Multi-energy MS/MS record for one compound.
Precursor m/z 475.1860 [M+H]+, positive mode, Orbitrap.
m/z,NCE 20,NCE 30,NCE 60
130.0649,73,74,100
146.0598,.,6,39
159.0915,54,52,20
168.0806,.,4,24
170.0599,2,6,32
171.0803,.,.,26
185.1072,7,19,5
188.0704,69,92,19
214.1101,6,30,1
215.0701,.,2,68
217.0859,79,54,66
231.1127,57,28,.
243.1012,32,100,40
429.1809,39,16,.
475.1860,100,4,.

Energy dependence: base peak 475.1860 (C27H27N2O6+) at low CE -> 130.0649 (C9H8N+) at high CE.
- Peak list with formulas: 429.1809 C26H25N2O4+, 243.1012 C15H15O3+, 231.1127 C13H15N2O2+, 217.0859 C13H13O3+, 215.0701 C13H11O3+, 214.1101 C13H14N2O+, 188.0704 C11H10NO2+, 185.1072 C12H13N2+
- Give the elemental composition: C27H26N2O6
- Structural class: Organic acids and derivatives / Carboxylic acids and derivatives
- Structure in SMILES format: Cc1cc(OC(C)C(=O)NC(Cc2c[nH]c3ccccc23)C(=O)O)c2c3c(c(=O)oc2c1)CCC3
- Compound: EiM07-17202
